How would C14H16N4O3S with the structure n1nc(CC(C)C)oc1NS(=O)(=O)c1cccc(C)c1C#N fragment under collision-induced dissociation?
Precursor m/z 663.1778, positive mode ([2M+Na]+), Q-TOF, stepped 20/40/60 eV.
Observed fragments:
> 100.076 0.05,
> 121.074 0.02,
> 125.071 0.05,
> 343.084 1.00
